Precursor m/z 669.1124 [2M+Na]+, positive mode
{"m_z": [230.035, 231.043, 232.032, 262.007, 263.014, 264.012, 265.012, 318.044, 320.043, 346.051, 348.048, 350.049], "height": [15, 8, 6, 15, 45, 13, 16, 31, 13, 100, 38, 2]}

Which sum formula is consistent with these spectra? C13H14ClN5OS
2D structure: Cn1nnnc1SC1CCCN(c2ccccc2Cl)C1=O
What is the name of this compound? 1-(2-chlorophenyl)-3-[(1-methyl-1H-1,2,3,4-tetrazol-5-yl)sulfanyl]piperidin-2-one
Instrument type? Bruker timsTOF Pro 2
CE: 40 eV
Collision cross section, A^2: 238.7
